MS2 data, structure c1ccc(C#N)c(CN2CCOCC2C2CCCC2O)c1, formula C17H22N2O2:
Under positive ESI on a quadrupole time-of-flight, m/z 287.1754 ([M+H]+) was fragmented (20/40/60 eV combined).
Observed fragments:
85.0530 = 5 "C4H7NO+"; 89.0395 = 19 "C7H5+"; 116.0504 = 99 "C8H6N+"; 130.0662 = 3 "C9H8N+"; 145.0774 = 3 "C9H9N2+"; 153.1156 = 5 "C9H15NO+"; 159.0926 = 25 "C10H11N2+"; 173.0720 = 5 "C10H9N2O+"; 173.1079 = 3 "C11H13N2+"; 177.1035 = 9 "C10H13N2O+"; 187.0878 = 3 "C11H11N2O+"; 201.1033 = 100 "C12H13N2O+"; 269.1654 = 45 "C17H21N2O+"; 287.1759 = 90 "C17H23N2O2+"
